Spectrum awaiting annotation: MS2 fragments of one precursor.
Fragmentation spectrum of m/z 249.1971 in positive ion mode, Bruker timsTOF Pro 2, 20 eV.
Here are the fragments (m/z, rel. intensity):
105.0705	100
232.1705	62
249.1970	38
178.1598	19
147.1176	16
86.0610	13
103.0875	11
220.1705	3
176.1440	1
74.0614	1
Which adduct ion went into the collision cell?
[M+H]+
Molecular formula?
C15H24N2O
In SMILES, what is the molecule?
CCC(Cc1ccc(C)cc1)N(C)C(=O)CCN
Substance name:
3-amino-N-methyl-N-[1-(4-methylphenyl)butan-2-yl]propanamide
